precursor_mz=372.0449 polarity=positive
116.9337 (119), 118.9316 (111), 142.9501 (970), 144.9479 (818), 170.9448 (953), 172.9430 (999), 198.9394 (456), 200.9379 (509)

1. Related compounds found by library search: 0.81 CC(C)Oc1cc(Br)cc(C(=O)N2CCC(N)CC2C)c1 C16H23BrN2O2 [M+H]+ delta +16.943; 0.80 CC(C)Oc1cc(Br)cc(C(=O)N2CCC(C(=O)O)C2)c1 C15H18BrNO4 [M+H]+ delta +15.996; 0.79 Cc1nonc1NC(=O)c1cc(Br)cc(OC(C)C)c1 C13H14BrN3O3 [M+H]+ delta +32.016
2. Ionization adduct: [M+H]+
3. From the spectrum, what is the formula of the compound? C15H18BrNO5
4. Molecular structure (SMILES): CC(C)Oc1cc(Br)cc(C(=O)N2CCOCC2C(=O)O)c1
5. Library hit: 4-[3-bromo-5-(propan-2-yloxy)benzoyl]morpholine-3-carboxylic acid
6. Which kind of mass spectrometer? Bruker timsTOF Pro 2
7. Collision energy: 60 eV
8. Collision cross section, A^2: 181.4
